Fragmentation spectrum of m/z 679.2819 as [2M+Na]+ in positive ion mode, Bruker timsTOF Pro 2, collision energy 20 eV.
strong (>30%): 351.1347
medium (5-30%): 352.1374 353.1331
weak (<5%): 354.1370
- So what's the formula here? C15H24N2O4S
